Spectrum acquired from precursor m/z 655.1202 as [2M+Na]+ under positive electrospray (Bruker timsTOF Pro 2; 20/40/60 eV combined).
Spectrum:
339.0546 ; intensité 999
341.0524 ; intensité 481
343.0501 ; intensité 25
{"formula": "C13H17ClN2O3S"}
